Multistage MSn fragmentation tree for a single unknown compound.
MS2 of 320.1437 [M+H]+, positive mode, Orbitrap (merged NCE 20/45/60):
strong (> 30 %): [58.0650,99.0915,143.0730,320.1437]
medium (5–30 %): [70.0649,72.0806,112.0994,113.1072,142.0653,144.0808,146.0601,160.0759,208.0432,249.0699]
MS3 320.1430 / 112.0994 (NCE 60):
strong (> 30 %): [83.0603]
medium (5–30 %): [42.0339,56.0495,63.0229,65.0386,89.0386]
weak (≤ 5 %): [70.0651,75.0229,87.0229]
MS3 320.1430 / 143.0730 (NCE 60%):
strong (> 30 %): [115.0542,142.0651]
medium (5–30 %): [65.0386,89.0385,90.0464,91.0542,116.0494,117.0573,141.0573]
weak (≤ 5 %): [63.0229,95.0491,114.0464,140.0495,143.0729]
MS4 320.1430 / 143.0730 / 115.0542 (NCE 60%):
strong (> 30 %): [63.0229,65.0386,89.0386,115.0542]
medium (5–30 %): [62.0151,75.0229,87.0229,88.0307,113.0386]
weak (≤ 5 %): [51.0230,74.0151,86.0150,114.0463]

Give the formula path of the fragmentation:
C16H22N3O2S+, minus C10H10NO2S gives C6H12N2+
C16H22N3O2S+, minus C6H13N2O2S gives C10H9N+, minus CH2N gives C9H7+
Which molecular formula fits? C16H21N3O2S. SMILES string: Cc1cncc2cccc(S(=O)(=O)N3CCCNCC3C)c12.
